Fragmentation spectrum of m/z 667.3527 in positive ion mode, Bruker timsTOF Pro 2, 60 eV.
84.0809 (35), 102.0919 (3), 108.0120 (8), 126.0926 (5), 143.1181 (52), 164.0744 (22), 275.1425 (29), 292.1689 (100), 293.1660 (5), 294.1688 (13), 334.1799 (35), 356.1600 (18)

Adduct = [2M+H]+
Formula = C14H27N3O4S
Fragments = 292.1689 C12H26N3O3S+, 275.1425 C12H23N2O3S+, 164.0744 C6H14NO2S+, 143.1181 C7H15N2O+, 84.0809 C5H10N+
Diagnostic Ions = 84.0809 = tetrahydropyridinium (piperidine type)
Smiles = CC(=O)NC1CCCN(C(=O)C(CC(C)C)NS(C)(=O)=O)C1
Name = N-[1-(2-methanesulfonamido-4-methylpentanoyl)piperidin-3-yl]acetamide
